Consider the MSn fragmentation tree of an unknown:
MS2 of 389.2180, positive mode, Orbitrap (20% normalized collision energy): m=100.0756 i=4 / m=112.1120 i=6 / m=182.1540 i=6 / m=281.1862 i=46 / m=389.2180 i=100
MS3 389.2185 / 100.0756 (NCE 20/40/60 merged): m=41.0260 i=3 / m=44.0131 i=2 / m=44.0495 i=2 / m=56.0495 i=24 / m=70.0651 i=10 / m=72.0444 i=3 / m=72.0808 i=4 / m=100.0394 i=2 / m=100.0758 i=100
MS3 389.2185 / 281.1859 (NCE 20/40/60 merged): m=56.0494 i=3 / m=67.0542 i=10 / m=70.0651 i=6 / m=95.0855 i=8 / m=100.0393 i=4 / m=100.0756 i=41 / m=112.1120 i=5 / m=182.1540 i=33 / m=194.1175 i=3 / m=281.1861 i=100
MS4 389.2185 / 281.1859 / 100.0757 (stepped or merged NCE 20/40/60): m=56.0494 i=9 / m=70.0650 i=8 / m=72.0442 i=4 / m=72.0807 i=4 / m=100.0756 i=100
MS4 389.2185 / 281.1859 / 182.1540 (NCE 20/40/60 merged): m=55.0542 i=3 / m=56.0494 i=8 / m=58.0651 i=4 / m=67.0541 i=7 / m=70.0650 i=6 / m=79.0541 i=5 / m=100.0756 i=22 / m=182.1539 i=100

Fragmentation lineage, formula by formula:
C20H29N4O4+, minus C15H19N3O3 gives C5H10NO+
adduct	[M+H]+
formula	C20H28N4O4
smiles	C1CN(CCC2CCN(C(=O)CCc3nc(-c4ccco4)no3)CC2)CCO1
